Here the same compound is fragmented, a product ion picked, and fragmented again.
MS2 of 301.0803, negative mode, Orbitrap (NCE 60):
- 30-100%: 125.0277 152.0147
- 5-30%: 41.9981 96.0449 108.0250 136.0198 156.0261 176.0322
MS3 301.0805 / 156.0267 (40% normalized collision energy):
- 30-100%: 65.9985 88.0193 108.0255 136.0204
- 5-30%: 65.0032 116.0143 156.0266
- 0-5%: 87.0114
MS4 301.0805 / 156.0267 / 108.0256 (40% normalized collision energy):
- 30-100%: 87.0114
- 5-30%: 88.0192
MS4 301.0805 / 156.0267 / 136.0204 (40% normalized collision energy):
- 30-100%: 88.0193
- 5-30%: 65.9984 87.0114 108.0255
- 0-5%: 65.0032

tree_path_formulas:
C13H12F3N2O3-, minus C6H8FNO2 gives C7H4F2NO-, minus CHFO gives C6H3FN-
C13H12F3N2O3-, minus C6H8FNO2 gives C7H4F2NO-, minus FH gives C7H3FNO-
Q: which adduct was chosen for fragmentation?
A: [M-H]-
Q: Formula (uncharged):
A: C13H13F3N2O3
Q: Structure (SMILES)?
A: O=C1CCCC(C(=O)Nc2ccc(OC(F)F)c(F)c2)N1
